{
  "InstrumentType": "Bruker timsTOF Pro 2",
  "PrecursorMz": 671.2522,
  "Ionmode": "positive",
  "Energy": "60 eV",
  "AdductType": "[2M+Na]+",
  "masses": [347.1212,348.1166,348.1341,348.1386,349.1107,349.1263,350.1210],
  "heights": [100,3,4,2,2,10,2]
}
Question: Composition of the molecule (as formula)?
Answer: C16H21FN2O2S
